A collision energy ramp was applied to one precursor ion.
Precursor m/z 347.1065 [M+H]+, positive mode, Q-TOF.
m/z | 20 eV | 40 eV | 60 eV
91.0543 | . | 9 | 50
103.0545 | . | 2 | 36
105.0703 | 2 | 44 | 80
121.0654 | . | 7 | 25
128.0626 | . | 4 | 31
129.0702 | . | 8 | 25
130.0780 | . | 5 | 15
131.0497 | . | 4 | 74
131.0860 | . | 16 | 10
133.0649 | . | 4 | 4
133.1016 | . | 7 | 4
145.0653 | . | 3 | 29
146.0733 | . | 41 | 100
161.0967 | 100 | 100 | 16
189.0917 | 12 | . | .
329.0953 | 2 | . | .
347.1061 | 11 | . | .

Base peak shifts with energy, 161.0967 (C11H13O+) first, then 146.0733 (C10H10O+) at the top of the ramp.
Fragments	189.0917 C12H13O2+, 161.0967 C11H13O+, 146.0733 C10H10O+, 145.0653 C10H9O+, 131.0860 C10H11+, 131.0497 C9H7O+, 130.0780 C10H10+, 129.0702 C10H9+
Formula	C17H18N2O4S
Name	2-({[1-(3-methoxy-4-methylphenyl)cyclopropyl]formamido}methyl)-1,3-thiazole-4-carboxylic acid
Smiles	COc1cc(C2(C(=O)NCc3nc(C(=O)O)cs3)CC2)ccc1C
